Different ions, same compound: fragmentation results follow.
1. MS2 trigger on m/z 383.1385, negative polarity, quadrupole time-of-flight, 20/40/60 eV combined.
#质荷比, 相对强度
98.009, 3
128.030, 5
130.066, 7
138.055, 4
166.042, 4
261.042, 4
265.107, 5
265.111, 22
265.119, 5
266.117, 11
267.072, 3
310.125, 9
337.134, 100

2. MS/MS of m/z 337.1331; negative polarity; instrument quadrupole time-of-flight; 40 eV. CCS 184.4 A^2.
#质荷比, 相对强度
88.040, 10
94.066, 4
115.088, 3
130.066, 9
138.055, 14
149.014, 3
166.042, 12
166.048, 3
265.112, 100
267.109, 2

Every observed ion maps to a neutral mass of 338.1403 from 383.1385 as [M+HCOO]-, 338.1404 from 337.1331 as [M-H]-.
1. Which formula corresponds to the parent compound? C17H23ClN2O3
2. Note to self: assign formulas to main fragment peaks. from the [M+HCOO]- precursor, 337.134 C17H22ClN2O3-; 310.125 C16H21ClNO3-; 265.111 C14H18ClN2O-; 261.042 C13H10ClN2O2-; 130.066 C9H8N-
3. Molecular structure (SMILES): COCC(=O)NC(C(=O)NC1CC1c1cccc(Cl)c1)C(C)C
